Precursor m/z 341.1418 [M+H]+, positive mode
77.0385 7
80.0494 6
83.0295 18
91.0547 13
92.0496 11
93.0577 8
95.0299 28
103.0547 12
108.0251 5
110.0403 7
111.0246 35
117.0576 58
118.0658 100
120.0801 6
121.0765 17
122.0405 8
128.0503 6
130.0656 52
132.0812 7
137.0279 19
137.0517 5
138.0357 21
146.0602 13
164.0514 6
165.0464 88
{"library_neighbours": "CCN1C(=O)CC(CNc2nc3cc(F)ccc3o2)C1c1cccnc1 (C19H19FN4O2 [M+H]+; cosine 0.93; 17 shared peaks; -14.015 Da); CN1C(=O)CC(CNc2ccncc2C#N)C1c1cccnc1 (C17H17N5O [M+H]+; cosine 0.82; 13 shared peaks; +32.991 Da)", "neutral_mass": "340.1336", "formula": "C18H17FN4O2", "fragments": "165.0464 C8H6FN2O+, 138.0357 C7H5FNO+, 130.0656 C9H8N+", "diagnostic_ions": "77.0385 = phenyl", "groups": "lactam; benzene ring; pyridine; aryl fluoride", "name": "(4S,5R)-4-{[(5-fluoro-1,3-benzoxazol-2-yl)amino]methyl}-1-methyl-5-(pyridin-3-yl)pyrrolidin-2-one", "smiles": "CN1C(=O)CC(CNc2nc3cc(F)ccc3o2)C1c1cccnc1", "instrument": "Bruker timsTOF Pro 2", "collision_energy": "60 eV", "ccs": "180.7"}
